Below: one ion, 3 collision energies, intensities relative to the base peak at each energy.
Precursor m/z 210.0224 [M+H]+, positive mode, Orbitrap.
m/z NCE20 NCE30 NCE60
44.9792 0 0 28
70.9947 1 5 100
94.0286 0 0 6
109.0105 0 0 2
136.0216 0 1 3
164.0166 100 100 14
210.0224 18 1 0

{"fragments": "164.0166 C8H6NOS+", "formula": "C9H7NO3S", "smiles": "O=C(O)Cc1csc(-c2ccco2)n1", "name": "[2-(2-furyl)-1,3-thiazol-4-yl]acetic acid"}
